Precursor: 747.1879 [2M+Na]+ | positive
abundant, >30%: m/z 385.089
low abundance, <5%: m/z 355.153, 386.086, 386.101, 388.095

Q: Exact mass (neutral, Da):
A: 362.0991
Q: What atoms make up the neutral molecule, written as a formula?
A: C17H13F3N4O2
Q: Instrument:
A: Bruker timsTOF Pro 2
Q: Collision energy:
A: 20/40/60 eV combined
Q: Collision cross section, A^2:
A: 270.0
